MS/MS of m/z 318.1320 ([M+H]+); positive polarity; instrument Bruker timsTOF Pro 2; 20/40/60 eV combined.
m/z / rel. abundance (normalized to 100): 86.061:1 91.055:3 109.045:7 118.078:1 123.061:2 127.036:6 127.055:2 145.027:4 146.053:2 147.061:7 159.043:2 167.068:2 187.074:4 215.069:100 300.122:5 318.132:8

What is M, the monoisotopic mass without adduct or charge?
317.1239
Formula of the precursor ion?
C15H19F3NO3+
m/z 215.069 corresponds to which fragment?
C13H11O3+
MolecularFormula:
C15H18F3NO3
SMILES:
CN(CCC(=O)O)C(=O)c1ccc(C(C)(C)C(F)(F)F)cc1
